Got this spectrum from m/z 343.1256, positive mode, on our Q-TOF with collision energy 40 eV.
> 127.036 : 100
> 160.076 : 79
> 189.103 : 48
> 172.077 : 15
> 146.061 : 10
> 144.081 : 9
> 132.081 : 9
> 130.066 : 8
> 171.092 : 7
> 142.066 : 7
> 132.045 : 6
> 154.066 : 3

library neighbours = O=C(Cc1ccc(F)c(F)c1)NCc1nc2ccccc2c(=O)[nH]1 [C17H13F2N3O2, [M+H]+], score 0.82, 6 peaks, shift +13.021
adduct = [M+H]+
formula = C19H16F2N2O2
smiles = O=C(Cc1cc(F)ccc1F)N1CCC2(C1)C(=O)Nc1ccccc12
